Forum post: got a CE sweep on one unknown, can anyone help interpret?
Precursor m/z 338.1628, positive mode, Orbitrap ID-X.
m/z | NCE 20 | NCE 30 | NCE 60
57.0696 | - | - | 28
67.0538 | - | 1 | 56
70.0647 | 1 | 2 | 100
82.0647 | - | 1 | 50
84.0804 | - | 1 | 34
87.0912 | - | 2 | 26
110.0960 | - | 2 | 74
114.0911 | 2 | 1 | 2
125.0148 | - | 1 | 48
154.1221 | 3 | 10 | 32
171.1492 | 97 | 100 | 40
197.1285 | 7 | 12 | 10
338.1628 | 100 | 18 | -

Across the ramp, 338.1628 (C17H25ClN3O2+) is the base peak at the low end and 70.0647 (C4H8N+) at the high end.
Q: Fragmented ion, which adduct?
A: [M+H]+
Q: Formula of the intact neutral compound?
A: C17H24ClN3O2
Q: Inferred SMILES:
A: O=C(NCc1ccc(Cl)cc1)NC1CCN(C2CCOCC2)C1
Q: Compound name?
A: 1-[(4-Chlorophenyl)methyl]-3-[1-(oxan-4-yl)pyrrolidin-3-yl]urea
